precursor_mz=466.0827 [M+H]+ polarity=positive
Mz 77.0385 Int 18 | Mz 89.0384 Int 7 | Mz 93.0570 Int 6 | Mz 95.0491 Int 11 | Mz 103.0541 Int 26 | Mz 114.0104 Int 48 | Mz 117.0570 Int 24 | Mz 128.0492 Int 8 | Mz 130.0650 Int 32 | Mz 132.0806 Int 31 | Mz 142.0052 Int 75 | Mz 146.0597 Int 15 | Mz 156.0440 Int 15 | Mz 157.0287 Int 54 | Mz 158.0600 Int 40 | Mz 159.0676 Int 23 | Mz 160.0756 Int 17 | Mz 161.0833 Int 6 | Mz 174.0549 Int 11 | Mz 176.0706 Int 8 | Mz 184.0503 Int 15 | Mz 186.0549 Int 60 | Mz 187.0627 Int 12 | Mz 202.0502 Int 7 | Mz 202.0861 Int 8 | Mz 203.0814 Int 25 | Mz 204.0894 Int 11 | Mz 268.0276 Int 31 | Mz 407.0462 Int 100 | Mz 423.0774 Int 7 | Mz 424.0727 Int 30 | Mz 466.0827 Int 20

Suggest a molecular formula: C20H20ClN3O6S. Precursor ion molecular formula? C20H21ClN3O6S+. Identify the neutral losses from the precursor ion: C2H2O (ketene) to 424.0727. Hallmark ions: 77.0385 = phenyl. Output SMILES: COc1ccc(Cl)cc1NS(=O)(=O)c1cc(-c2c(C)noc2NC(C)=O)ccc1OC. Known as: N-(4-{3-[(5-CHLORO-2-METHOXYPHENYL)SULFAMOYL]-4-METHOXYPHENYL}-3-METHYL-1,2-OXAZOL-5-YL)ACETAMIDE. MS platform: Orbitrap ID-X, MSn scans merged into one pseudo-MS2. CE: merged NCE 15/20/40/60.
